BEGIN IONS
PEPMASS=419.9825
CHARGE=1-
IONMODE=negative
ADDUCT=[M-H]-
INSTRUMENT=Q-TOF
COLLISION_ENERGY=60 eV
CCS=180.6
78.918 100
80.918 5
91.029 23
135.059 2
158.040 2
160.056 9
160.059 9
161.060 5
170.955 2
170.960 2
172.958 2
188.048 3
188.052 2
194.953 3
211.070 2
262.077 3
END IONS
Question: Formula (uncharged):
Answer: C17H13BrFN3O2S
Question: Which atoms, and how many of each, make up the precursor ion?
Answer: C17H12BrFN3O2S-
Question: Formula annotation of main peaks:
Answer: 91.029 C5H3N2-, 78.918 Br-
Question: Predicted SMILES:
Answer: Cc1sc(=O)n(CC(=O)Nc2ccncc2Br)c1-c1ccc(F)cc1
